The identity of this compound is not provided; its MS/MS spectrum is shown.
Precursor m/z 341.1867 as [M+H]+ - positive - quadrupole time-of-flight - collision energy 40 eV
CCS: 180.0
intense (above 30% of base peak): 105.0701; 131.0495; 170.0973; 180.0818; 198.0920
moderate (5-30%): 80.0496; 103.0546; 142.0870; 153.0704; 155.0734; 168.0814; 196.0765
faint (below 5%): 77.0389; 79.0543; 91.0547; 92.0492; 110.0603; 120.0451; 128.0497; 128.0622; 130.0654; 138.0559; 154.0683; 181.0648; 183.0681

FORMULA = C20H24N2O3
SMILES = COC(=O)C1CCN(C(=O)c2cccn2CCc2ccccc2)CC1
